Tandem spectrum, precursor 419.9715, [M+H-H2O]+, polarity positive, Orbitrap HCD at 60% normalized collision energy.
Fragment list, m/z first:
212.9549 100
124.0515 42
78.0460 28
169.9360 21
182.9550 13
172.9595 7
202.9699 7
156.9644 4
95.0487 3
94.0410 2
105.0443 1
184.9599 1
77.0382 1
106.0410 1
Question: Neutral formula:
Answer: C18H16BrNO3S2
Question: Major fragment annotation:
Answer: 212.9549 C8H6BrO2+, 172.9595 C6H6BrO+, 156.9644 C6H6Br+, 78.0460 C6H6+
Question: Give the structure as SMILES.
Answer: COc1ccc(Br)c(C(=O)NCC(O)(c2ccsc2)c2cccs2)c1
